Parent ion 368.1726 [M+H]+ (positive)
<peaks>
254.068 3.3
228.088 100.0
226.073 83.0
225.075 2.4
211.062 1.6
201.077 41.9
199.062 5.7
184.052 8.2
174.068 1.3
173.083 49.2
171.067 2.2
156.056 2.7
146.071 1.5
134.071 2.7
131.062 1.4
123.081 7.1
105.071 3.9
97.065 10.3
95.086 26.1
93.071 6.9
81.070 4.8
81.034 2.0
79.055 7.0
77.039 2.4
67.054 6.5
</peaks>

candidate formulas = C12H26F4N3O3P (+1.4 ppm), C19H21N5O3 (+2.4 ppm), C17H23F2N5S (+3.0 ppm); 56 CHNOPSFCl formulas within 10 ppm
formula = C19H21N5O3
diagnostic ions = 77.039 = phenyl
smiles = O=C(CCC1CCOCC1)Nc1ccc(-n2ncc3c(=O)[nH]cnc32)cc1
instrument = Bruker timsTOF Pro 2
collision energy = 40 eV
ccs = 195.9
